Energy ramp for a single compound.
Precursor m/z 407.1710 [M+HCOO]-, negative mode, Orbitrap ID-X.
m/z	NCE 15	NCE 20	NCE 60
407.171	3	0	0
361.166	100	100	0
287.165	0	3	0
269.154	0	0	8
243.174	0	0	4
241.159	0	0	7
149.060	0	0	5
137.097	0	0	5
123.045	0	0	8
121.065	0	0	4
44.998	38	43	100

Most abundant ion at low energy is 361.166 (C20H25O6-); at high energy it is 44.998 (CHO2-).
Provide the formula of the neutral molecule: C20H26O6
Structure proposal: C=C1C(=O)C23C(=O)OC4CCC(C)(C)C5C(O)OCC45C2CCC1C3O
What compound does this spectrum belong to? Enmein, 13-deoxy-19-hydroxy-, (19R)-
